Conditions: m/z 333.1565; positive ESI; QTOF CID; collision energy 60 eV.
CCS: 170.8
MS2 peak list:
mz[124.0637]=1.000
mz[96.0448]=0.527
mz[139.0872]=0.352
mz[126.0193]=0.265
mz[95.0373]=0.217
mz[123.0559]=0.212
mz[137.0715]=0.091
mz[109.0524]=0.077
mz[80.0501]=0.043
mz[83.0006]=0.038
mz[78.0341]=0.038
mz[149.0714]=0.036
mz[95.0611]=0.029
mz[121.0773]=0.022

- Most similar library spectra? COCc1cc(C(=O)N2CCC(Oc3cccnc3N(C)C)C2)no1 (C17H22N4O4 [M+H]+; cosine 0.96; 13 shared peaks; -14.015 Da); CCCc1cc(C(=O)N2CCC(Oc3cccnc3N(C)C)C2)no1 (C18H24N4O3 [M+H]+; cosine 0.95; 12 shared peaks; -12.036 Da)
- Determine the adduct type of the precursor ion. [M+H]+
- Which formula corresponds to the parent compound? C16H20N4O4
- SMILES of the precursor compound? COc1cc(C(=O)N2CCC(Oc3cccnc3N(C)C)C2)on1
